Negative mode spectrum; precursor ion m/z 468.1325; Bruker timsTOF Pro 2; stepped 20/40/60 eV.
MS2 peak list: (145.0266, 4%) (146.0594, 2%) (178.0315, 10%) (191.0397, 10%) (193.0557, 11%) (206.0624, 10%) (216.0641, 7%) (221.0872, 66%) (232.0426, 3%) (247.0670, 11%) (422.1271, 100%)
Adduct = [M+HCOO]-
Neutral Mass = 423.1341
Formula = C19H20F3N5OS
Smiles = CSc1nc2nc(C)c(CCC(=O)NCc3cccc(C(F)(F)F)c3)c(C)n2n1
